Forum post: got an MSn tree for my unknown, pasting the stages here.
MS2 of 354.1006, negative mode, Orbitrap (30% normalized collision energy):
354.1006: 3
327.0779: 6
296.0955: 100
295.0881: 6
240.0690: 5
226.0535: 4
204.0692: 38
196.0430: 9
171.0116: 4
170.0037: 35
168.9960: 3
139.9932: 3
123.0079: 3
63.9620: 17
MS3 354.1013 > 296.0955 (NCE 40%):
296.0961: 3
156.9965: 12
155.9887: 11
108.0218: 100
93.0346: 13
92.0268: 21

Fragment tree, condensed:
C16H20NO6S- -(C2H2O2)-> C14H18NO4S-
ADDUCT	[M-H]-
FORMULA	C16H21NO6S
SMILES	COc1cc(C(=O)O)ccc1S(=O)(=O)N(CC1CCOC1)C1CC1
